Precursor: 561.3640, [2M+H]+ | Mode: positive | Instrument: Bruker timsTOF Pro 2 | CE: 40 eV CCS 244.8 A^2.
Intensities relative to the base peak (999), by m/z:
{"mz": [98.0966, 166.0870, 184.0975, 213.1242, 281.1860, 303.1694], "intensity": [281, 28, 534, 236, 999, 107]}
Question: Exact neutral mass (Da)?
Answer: 280.1787
Question: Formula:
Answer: C15H24N2O3
Question: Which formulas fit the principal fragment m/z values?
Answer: 281.1860 C15H25N2O3+, 184.0975 C9H14NO3+, 98.0966 C6H12N+
Question: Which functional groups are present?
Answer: amide; lactam
Question: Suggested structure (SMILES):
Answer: O=C(NCC1CCCO1)C1CC(=O)N(C2CCCC2)C1
